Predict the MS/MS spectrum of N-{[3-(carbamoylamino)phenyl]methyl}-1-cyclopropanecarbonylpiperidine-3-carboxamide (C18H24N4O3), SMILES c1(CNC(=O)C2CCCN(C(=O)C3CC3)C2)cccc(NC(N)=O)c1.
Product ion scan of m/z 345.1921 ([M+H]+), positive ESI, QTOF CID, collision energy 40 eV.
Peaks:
ions:
- [234.1607, 0.19]
- [180.1022, 0.16]
- [152.1073, 0.51]
- [149.0716, 0.46]
- [132.0449, 0.49]
- [112.0764, 0.99]
- [106.0658, 0.84]
- [84.0815, 1.00]
